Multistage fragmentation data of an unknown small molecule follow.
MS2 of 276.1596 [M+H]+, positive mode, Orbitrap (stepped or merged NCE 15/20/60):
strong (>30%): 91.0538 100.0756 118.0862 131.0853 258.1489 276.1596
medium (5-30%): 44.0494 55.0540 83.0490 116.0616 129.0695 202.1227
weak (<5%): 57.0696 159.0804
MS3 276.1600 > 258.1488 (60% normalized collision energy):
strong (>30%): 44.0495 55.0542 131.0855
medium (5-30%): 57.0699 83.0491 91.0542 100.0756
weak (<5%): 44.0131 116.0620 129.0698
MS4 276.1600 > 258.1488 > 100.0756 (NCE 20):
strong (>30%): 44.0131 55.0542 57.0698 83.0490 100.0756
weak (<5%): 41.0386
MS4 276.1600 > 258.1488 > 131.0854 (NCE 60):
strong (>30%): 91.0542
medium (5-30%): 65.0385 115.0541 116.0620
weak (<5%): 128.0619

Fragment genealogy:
C16H22NO3+ -(H2O)-> C16H20NO2+ -(C11H10O)-> C5H10NO+
C16H22NO3+ -(H2O)-> C16H20NO2+ -(C6H9NO2)-> C10H11+
Candidate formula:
C16H21NO3
Assigned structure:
CC(NC(=O)C1CCc2ccccc2C1)C(C)C(=O)O
